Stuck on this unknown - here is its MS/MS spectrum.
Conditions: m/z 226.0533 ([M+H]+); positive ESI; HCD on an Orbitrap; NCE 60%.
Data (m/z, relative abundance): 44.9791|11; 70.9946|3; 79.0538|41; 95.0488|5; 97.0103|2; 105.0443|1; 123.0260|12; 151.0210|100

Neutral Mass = 225.0460
Precursor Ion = C10H12NO3S+
Fragments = 151.0210 C8H7OS+, 123.0260 C7H7S+
Formula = C10H11NO3S
Rdbe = 6
Groups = carboxylic acid, amide, thiophene
Smiles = O=C(O)CNC(=O)c1cc2c(s1)CCC2
